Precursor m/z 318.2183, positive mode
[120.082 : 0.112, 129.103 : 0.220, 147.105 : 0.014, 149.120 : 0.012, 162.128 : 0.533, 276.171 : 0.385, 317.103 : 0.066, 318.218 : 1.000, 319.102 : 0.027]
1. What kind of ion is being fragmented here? [M+H]+
2. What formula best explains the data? C18H27N3O2
3. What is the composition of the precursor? C18H28N3O2+
4. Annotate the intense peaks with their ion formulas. 276.171 C15H22N3O2+; 162.128 C11H16N+; 129.103 C6H13N2O+; 120.082 C8H10N+
5. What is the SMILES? c1(NCC(=O)N2CCN(C(C)=O)CC2)c(C)cccc1C(C)C
6. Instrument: Bruker timsTOF Pro 2
7. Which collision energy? 20 eV
8. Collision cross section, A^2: 173.1
